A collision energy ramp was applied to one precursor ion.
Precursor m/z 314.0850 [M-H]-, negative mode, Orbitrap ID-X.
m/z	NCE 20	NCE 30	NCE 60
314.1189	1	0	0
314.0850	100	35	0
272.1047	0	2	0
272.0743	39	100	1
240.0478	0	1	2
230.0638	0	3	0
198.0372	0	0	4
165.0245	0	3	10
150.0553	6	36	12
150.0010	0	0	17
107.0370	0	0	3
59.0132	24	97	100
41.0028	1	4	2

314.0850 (C17H16NO3S-) is most intense at low collision energy but is overtaken by 59.0132 (C2H3O2-) at high collision energy.
Q: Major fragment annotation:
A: 272.0743 C15H14NO2S-; 165.0245 C8H7NOS-; 150.0010 C7H4NOS-; 59.0132 C2H3O2-
Q: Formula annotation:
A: C17H17NO3S
Q: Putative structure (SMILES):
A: CC(=O)Nc1ccc(Sc2ccccc2COC(C)=O)cc1
